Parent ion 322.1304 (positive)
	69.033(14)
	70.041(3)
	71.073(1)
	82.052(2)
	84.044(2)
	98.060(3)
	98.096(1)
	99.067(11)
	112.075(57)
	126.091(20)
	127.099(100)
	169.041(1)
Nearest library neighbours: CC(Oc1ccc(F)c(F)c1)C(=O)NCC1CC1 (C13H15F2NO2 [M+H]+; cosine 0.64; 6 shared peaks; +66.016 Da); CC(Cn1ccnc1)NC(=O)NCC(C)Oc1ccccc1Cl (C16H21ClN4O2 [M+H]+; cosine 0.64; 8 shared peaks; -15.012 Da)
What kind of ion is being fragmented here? [M+H]+
Formulas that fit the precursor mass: C10H20F4N3O2P (+0.6 ppm), C13H24Cl2F3N (-2.1 ppm), C17H23NOS2 (+3.2 ppm), C16H20ClN3O2 (-4.0 ppm), C7H21F2N7OS2 (+4.4 ppm); 25 CHNOPSFCl formulas within 5 ppm
Best-fit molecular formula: C16H20ClN3O2
Compound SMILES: O=C(NCCCn1ccnc1)C(C)(C)Oc1ccc(Cl)cc1
MS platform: Orbitrap ID-X
CE: NCE 60
